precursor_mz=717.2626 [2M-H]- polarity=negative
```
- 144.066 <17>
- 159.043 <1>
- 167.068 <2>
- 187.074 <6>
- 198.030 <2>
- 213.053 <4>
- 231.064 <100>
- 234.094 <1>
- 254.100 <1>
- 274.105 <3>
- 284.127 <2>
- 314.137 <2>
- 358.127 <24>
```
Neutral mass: 359.1344
Molecular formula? C17H20F3NO4
Q: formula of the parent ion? C34H39F6N2O8-
What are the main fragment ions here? 358.127 C17H19F3NO4-, 213.053 C11H8F3O-, 144.066 C6H10NO3-
Substructure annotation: carboxylic acid; amide; benzene ring; morpholine; trifluoromethyl
Structure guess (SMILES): CC(CC(=O)N1CCOC(CC(=O)O)C1)c1ccc(C(F)(F)F)cc1
Instrument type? Bruker timsTOF Pro 2
CE: 60 eV
Collision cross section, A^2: 253.7
